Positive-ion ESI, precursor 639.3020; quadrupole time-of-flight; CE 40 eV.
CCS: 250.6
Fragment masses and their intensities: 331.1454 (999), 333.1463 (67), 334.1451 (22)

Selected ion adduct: [2M+Na]+. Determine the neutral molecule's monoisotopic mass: 308.1558. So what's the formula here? C16H24N2O2S. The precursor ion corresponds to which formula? C32H48N4NaO4S2+. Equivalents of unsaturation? 6.
